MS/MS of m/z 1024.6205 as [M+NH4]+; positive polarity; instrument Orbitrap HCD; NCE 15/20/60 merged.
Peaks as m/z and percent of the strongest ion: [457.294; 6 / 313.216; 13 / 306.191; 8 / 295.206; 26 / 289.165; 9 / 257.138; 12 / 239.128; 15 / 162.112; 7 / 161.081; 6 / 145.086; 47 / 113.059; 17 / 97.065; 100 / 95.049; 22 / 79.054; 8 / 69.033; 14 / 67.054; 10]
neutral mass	1006.5865
precursor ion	C54H90NO17+
fragments	239.128 C13H19O4+; 145.086 C7H13O3+; 113.059 C6H9O2+; 97.065 C6H9O+; 95.049 C6H7O+
formula	C54H86O17
rdbe	12
class	Steroidal glycosides
np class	Terpenoids; Steroids; Pregnane steroids
groups	ester, ketone, alcohol, methoxy, steroid-type tetracycle
smiles	CC=C(C)C(=O)OC1CC2C(CC=C3CC(OC4CC(OC)C(OC5CC(OC)C(OC6CC(OC)C(OC7CC(OC)C(O)C(C)O7)C(C)O6)C(C)O5)C(C)O4)CCC32C)C2(O)CCC(C(C)=O)C12C
